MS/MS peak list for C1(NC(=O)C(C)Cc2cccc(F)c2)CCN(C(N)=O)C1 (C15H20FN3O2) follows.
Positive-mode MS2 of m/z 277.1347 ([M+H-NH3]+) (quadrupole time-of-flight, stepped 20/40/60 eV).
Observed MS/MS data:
m/z 277.135; abundance 0.694; label C15H18FN2O2+
m/z 168.089; abundance 0.041; label C8H12N2O2+
m/z 167.082; abundance 0.078; label C8H11N2O2+
m/z 164.088; abundance 0.054; label C10H11FN+
m/z 137.076; abundance 0.103; label C9H10F+
m/z 113.071; abundance 0.163; label C5H9N2O+
m/z 109.045; abundance 1.000; label C7H6F+
m/z 98.060; abundance 0.022; label C5H8NO+
m/z 85.040; abundance 0.033; label C3H5N2O+
m/z 83.029; abundance 0.066
Ion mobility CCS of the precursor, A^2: 157.1
